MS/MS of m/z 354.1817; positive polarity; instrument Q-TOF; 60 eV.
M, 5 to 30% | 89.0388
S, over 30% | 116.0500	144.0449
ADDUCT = [M+H]+
FORMULA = C20H23N3O3
SMILES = C1COCCN1C(CNC(=O)c1ccc2cc[nH]c2c1)c1ccc(C)o1
